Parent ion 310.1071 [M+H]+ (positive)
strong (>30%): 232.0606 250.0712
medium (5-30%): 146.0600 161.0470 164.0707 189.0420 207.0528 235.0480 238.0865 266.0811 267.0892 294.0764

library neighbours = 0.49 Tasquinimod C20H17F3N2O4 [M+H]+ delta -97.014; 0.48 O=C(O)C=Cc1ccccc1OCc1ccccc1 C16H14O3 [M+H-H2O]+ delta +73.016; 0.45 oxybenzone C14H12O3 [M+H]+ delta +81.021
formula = C18H15NO4
smiles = c1(OC)cc(OC)c2c(=O)c(C(=O)c3ccccc3)c[nH]c2c1
instrument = Orbitrap ID-X
collision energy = 60% (normalized)
